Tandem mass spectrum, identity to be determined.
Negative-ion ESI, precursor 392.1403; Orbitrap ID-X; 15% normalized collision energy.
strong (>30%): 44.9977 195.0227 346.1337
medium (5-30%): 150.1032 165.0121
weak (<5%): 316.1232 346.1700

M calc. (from [M+HCOO]-): 392.1403 - 44.9982 = 347.1421 Da
Formula: C16H21N5O2S, +1.4 ppm, RDBE 9 (one of 28 candidates at 5 ppm).
Here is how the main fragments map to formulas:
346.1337 C16H20N5O2S-, loss of formic acid from the adduct (CH2O2)
195.0227 C8H7N2O2S-, loss of C9H15N3O2
165.0121 C7H5N2OS-, loss of C10H17N3O3
150.1032 C8H12N3-, loss of C9H10N2O4S
Confirmed: Cc1ccc(NC(=O)NCc2nc3c(s2)COCC3)c(N(C)C)n1 (C16H21N5O2S).
